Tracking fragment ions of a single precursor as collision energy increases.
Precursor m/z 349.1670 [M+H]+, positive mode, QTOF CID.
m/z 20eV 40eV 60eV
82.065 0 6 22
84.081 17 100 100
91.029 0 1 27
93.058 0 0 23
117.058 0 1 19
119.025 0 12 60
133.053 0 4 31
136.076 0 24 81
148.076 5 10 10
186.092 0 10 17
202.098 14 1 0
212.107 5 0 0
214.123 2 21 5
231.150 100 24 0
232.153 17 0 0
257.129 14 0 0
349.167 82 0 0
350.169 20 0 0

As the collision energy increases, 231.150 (C14H19N2O+) gives way to 84.081 (C5H10N+) as the dominant ion.
Q: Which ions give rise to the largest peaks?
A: 257.129 C15H17N2O2+, 231.150 C14H19N2O+, 214.123 C14H16NO+, 202.098 C11H12N3O+, 186.092 C12H12NO+, 119.025 C6H3N2O+, 117.058 C8H7N+, 93.058 C6H7N+
Q: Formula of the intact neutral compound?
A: C20H20N4O2
Q: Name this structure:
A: 5-[4-(5-methoxy-1H-indol-3-yl)piperidine-1-carbonyl]-1H-pyrrole-3-carbonitrile
Q: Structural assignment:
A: COc1ccc2[nH]cc(C3CCN(C(=O)c4cc(C#N)c[nH]4)CC3)c2c1
